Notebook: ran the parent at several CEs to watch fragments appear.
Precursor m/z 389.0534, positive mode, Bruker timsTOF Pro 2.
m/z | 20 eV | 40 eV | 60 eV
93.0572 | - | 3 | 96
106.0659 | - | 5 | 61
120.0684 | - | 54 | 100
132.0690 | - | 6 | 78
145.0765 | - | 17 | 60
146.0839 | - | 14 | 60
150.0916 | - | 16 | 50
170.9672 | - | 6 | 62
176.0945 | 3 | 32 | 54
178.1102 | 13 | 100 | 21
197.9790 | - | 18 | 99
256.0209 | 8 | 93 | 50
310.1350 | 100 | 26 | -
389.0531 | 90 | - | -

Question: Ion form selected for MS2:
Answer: [M+H]+
Question: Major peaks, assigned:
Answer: 310.1350 C15H22N2O3S+, 256.0209 C10H13BrN2O+, 197.9790 C7H7BrN2+, 178.1102 C10H14N2O+, 176.0945 C10H12N2O+, 146.0839 C9H10N2+, 145.0765 C9H9N2+
Question: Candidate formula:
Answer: C15H21BrN2O3S
Question: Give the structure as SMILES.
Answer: C=CCCCS(=O)(=O)Nc1cc(N2CCOCC2)ccc1Br
